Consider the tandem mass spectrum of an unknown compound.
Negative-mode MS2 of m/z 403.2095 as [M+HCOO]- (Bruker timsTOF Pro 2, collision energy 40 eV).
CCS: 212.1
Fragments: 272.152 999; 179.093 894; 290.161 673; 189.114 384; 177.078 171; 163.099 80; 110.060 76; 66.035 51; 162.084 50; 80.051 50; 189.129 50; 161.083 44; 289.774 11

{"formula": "C18H26N6O2", "smiles": "N(CC1CC(O)CN1c1cc(N(C)C)ncn1)C(=O)CCn1cccc1"}
